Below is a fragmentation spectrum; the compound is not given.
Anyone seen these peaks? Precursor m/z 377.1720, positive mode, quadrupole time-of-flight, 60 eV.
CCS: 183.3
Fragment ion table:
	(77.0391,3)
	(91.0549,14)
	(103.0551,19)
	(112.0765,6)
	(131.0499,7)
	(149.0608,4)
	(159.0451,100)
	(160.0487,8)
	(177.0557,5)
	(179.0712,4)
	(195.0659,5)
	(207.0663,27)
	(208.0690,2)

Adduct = [M+H]+
Formula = C19H24N2O6
Smiles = COc1c(C)c2c(c(O)c1CC=C(C)CCC(=O)NCC(N)=O)C(=O)OC2
